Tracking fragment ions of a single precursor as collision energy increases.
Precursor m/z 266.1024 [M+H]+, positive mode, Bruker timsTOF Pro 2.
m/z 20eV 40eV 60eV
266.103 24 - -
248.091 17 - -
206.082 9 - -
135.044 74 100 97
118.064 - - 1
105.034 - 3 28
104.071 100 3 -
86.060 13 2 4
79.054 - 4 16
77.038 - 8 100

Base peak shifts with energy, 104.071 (C4H10NO2+) first, then 77.038 (C6H5+) at the top of the ramp.
{"formula": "C13H15NO5", "smiles": "CN(CCC(=O)O)C(=O)Cc1ccc2c(c1)OCO2"}
